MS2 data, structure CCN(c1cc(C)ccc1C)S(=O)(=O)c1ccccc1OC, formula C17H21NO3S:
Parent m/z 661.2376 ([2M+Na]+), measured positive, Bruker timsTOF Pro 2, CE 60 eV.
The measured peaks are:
130.040 3 C7H7NaO+
148.114 15
171.103 3
195.010 10 C7H8NaO3S+
342.114 100 C17H21NNaO3S+
CCS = 235.8
